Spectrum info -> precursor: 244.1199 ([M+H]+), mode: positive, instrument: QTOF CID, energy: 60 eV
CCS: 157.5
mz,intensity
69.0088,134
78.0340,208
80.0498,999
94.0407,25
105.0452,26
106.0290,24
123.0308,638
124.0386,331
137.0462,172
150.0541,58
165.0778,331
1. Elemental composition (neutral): C12H13N5O
2. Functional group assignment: amide; pyridine
3. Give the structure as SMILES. O=C(Nc1nnc2n1CCCC2)c1ccncc1
